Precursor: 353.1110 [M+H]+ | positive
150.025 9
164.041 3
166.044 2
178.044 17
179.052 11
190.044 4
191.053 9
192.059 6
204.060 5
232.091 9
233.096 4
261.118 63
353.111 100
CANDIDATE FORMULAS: C15H20N4O2S2 (+2.7 ppm), C10H21ClN8S2 (+5.1 ppm), C18H22FO2PS (-7.1 ppm); 105 CHNOPSFCl formulas within 10 ppm
FORMULA: C15H20N4O2S2
SMILES: Cc1csc2ncnc(N3CCC(N4CCCS4(=O)=O)CC3)c12
INSTRUMENT: Bruker timsTOF Pro 2
COLLISION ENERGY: stepped 20/40/60 eV
CCS: 177.0
